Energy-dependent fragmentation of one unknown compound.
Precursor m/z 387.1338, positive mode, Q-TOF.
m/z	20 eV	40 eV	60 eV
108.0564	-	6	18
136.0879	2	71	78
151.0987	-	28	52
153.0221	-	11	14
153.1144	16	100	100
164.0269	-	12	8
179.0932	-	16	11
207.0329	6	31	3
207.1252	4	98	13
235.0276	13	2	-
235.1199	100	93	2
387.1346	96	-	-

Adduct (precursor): [M+H]+. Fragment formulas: 235.0276 C11H8ClN2O2+, 207.0329 C10H8ClN2O+, 179.0932 C8H11N4O+, 153.1144 C7H13N4+, 153.0221 C7H6ClN2+, 151.0987 C7H11N4+, 108.0564 C5H6N3+. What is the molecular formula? C18H19ClN6O2. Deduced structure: O=C(CCc1nc(-c2ccc(Cl)cc2)no1)N1CCC(c2nnc[nH]2)CC1. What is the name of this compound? 3-[3-(4-chlorophenyl)-1,2,4-oxadiazol-5-yl]-1-[4-(4H-1,2,4-triazol-3-yl)piperidin-1-yl]propan-1-one.
